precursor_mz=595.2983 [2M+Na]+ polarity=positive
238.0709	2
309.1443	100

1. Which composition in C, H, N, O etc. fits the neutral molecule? C14H18N6O
2. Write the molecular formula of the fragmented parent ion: C28H36N12NaO2+
3. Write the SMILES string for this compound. n1ccc(NC(=O)NC2CC2C)n1-c1nc(C)cc(C)n1
4. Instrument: Bruker timsTOF Pro 2
5. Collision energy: 20 eV
6. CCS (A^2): 251.4
